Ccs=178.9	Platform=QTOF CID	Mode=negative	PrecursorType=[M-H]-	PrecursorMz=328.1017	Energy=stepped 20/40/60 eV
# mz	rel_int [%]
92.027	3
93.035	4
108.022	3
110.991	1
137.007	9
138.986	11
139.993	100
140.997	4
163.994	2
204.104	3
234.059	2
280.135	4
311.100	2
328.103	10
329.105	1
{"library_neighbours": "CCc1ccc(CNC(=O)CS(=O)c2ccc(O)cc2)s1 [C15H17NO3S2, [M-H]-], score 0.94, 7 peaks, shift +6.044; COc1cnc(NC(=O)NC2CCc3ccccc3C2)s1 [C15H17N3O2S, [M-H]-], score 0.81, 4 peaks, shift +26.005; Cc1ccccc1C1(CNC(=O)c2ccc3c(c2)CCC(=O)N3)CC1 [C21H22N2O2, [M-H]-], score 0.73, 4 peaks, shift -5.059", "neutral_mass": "329.1086", "candidate_formulas": "C18H19NO3S (+1.3 ppm), C12H21F2NO5S (-5.7 ppm), C14H15N7OS (+9.4 ppm); 57 CHNOPSFCl formulas within 10 ppm", "formula": "C18H19NO3S", "smiles": "O=C(CS(=O)c1ccc(O)cc1)NC1(c2ccccc2)CCC1"}
